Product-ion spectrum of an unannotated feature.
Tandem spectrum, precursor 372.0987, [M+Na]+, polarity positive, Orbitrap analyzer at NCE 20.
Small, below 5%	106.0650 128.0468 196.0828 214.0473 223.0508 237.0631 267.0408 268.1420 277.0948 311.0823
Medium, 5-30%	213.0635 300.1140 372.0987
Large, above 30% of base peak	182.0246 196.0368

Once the [M+Na]+ adduct is accounted for, M = 372.0987 - 22.9892 = 349.1095 Da.
Mass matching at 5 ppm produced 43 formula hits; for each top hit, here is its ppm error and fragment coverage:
C16H19N3O4S -0.4 ppm, 99%
C14H13F2N7O2 -1.1 ppm, 96%
C10H20N7O3PS +2.5 ppm, 94%
C15H17FN5O2P -2.6 ppm, 97%
C11H14F3N7O3 -4.4 ppm, 97%
The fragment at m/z 268.1420 argues against C11H14F3N7O3, since only C16H19N3O4S gives a fit, namely C14H19N3NaO+.
Formula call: C16H19N3O4S | -0.4 ppm | RDBE 9
Key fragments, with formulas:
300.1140 C14H19N3NaOS+, loss of C2O3
267.0408 C9H12N2NaO4S+, loss of C7H7N
213.0635 C10H10N2NaO2+, loss of C6H9NO2S
196.0368 C10H7NNaO2+, loss of C6H12N2O2S
182.0246 C6H9NNaO2S+, loss of C10H10N2O2
Observed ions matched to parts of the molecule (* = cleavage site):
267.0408 *C(=O)NC1C(=O)N2C1SC(C)(C)C2C(=O)O
213.0635 *C(=O)C(*)NC(=O)C(N)c1ccccc1
182.0246 *C1SC(C)(C)C(C(=O)O)N1*
Where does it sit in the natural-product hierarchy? Amino acids and Peptides > β-lactams > Penicillins
Organisms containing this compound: Streptomyces niveus, Streptomyces koyangensis, Streptomyces hygroscopicus, Streptomyces albidoflavus
Identification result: Ampicillin (C16H19N3O4S) with SMILES CC1(C)SC2C(NC(=O)C(N)c3ccccc3)C(=O)N2C1C(=O)O.
